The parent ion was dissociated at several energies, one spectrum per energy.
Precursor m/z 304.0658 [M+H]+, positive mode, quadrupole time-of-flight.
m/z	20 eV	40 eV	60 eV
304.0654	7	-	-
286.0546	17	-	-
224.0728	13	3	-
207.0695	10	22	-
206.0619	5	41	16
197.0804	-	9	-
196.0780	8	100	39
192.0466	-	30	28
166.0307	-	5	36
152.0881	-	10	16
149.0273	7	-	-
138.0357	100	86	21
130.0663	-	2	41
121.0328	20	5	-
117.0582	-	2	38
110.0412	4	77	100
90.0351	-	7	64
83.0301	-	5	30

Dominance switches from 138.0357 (C7H5FNO+) to 110.0412 (C6H5FN+) across the collision energy range.
Peak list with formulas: 286.0546 C12H13FNO4S+; 224.0728 C11H11FNO3+; 206.0619 C11H9FNO2+; 196.0780 C10H14NOS+; 192.0466 C10H7FNO2+; 166.0307 C8H5FNO2+; 152.0881 C9H11FN+; 138.0357 C7H5FNO+
So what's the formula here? C12H14FNO5S
Any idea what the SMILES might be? CC(C)(C(=O)Nc1cc(C(=O)O)ccc1F)S(C)(=O)=O
Substance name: 4-fluoro-3-(2-methanesulfonyl-2-methylpropanamido)benzoic acid
